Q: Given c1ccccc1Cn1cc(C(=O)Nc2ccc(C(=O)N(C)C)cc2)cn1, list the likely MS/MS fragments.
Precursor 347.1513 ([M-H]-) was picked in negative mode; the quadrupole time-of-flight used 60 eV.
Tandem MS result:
strong (>30%): 91.043 119.037 147.057 148.065 163.088
weak (<5%): 65.014 120.045
